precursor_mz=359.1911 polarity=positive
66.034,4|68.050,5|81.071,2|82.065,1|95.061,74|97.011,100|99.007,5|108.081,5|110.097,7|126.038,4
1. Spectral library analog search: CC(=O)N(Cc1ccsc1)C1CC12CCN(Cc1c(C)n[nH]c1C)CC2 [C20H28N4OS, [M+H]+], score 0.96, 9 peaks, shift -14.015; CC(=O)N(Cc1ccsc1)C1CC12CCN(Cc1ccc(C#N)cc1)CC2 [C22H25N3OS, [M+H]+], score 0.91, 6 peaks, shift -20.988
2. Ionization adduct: [M+H]+
3. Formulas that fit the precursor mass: C16H24F6N2 (-1.5 ppm), C19H26N4OS (+3.0 ppm), C12H31N4O4PS (+9.7 ppm); 55 CHNOPSFCl formulas within 10 ppm
4. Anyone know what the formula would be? C19H26N4OS
5. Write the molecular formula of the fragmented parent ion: C19H27N4OS+
6. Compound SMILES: CC(=O)N(Cc1ccsc1)C1CC12CCN(Cc1c[nH]nc1C)CC2
7. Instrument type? Bruker timsTOF Pro 2
8. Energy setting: 60 eV
9. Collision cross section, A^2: 186.2
